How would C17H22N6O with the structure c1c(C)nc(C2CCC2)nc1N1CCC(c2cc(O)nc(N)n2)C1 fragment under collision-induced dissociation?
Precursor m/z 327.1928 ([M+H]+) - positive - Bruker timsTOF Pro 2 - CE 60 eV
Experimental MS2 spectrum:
medium, 5-30%: [215.1317 164.0824 [C8H10N3O+] 299.1617 [C15H19N6O+] 188.1187 [C11H14N3+] 210.1033 146.0606 238.0985]
tall, above 30% of base peak: [212.1188 122.0610 240.1145 214.1346 [C13H16N3+] 148.0877 [C8H10N3+] 119.0612 [C7H7N2+] 282.1358 [C15H16N5O+] 136.0877 [C7H10N3+] 147.0563 [C8H7N2O+]]
